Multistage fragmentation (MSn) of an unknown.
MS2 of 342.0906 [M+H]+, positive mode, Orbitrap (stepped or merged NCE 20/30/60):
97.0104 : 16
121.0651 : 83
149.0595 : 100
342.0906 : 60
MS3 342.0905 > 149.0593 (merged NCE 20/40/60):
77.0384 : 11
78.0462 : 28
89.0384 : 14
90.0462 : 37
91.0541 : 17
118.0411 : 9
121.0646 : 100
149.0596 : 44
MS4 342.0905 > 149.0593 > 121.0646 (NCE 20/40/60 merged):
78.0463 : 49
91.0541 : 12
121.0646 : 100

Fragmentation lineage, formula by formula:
C17H16N3O3S+ -(C8H7N3OS)-> C9H9O2+ -(CO)-> C8H9O+
Empirical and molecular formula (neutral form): C17H15N3O3S
Proposed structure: COC(=O)c1ccc(CSc2nc(=O)n3cccc(C)c3n2)cc1
